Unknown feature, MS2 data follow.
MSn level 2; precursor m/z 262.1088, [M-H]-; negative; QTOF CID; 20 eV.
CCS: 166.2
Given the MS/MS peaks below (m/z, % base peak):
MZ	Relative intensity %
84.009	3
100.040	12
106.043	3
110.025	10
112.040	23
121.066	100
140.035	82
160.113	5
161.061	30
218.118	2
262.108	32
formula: C14H17NO4
groups: carboxylic acid; amide; benzene ring
smiles: CCc1ccccc1OCC(=O)NC1(C(=O)O)CC1
